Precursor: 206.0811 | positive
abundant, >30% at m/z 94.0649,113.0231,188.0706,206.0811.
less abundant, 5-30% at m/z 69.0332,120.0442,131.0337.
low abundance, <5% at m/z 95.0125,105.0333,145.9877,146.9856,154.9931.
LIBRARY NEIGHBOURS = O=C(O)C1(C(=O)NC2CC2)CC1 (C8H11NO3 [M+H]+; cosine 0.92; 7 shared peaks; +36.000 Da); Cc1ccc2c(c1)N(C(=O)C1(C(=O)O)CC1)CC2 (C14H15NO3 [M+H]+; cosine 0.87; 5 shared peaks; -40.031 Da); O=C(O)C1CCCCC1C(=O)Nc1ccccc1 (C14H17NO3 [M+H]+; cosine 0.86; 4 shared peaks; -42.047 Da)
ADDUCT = [M+H]+
NEUTRAL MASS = 205.0739
CANDIDATE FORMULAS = C11H11NO3 (-0.3 ppm), C9H13F2NS (+0.7 ppm), C6H12ClN5O (+3.8 ppm), C5H12N5O2P (+4.7 ppm)
FORMULA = C11H11NO3
FRAGMENTS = 188.0706 C11H10NO2+, 120.0442 C7H6NO+, 113.0231 C5H5O3+, 94.0649 C6H8N+, 69.0332 C4H5O+
NEUTRAL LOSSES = H2O (water) to 188.0706
RDBE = 7
SMILES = O=C(O)C1(C(=O)Nc2ccccc2)CC1
INSTRUMENT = Orbitrap ID-X
COLLISION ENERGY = NCE 15%
